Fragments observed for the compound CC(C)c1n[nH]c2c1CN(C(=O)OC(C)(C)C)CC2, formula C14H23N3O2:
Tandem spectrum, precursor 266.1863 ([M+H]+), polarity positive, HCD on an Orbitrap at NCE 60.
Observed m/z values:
- strong [30-100%]: 95.0600 [C5H7N2+], 137.1070 [C8H13N2+], 166.1336 [C9H16N3+]
- medium [5-30%]: 110.0835 [C6H10N2+], 124.0866 [C6H10N3+]
- weak [0-5%]: 42.0337 [C2H4N+], 68.0491 [C4H6N+], 125.1070 [C7H13N2+], 210.1237 [C10H16N3O2+]
